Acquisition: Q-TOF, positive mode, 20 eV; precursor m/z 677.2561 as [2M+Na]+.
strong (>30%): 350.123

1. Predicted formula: C16H17N5O3
2. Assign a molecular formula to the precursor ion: C32H34N10NaO6+
3. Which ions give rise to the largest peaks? 350.123 C16H17N5NaO3+
